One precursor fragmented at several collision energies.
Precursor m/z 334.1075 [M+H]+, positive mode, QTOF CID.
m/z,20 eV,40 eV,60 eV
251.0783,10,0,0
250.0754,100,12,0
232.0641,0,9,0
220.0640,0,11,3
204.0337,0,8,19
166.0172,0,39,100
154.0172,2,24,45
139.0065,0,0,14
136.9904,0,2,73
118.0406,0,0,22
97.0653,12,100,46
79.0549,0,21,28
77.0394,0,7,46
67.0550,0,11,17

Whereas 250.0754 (C12H13ClN3O+) is the most intense fragment under gentle conditions, 166.0172 (C7H5ClN3+) prevails under harsh ones.
1. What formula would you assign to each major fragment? 250.0754 C12H13ClN3O+; 220.0640 C11H11ClN3+; 204.0337 C10H7ClN3+; 166.0172 C7H5ClN3+; 154.0172 C6H5ClN3+; 139.0065 C6H4ClN2+; 136.9904 C6H2ClN2+; 118.0406 C6H4N3+
2. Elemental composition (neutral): C15H16ClN5O2
3. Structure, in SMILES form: Cc1noc(C(Nc2ncc(C#N)cc2Cl)C2CCOCC2)n1
